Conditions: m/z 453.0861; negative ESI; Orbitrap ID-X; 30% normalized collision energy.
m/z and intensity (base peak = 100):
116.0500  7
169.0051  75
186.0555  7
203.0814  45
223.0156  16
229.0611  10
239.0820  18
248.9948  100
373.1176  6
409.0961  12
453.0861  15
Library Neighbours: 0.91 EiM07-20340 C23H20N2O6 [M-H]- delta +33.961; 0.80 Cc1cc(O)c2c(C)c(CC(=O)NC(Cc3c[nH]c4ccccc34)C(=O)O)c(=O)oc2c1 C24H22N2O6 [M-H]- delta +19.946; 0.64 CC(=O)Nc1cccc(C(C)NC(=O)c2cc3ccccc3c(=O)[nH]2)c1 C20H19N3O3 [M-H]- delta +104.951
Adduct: [M-H]-
Neutral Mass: 454.0932
Candidate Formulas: C16H33Cl2O4PS2 (-0.3 ppm), C23H19ClN2O6 (+0.5 ppm), C21H19Cl2F3N4 (-1.1 ppm), C15H25F3O8S2 (-2.0 ppm), C23H22Cl2F2O3 (+4.3 ppm); 180 CHNOPSFCl formulas within 5 ppm
Formula: C23H19ClN2O6
Precursor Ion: C23H18ClN2O6-
Class: Organic acids and derivatives / Carboxylic acids and derivatives
Smiles: Cc1c(CC(=O)NC(Cc2c[nH]c3ccccc23)C(=O)O)c(=O)oc2cc(O)c(Cl)cc12
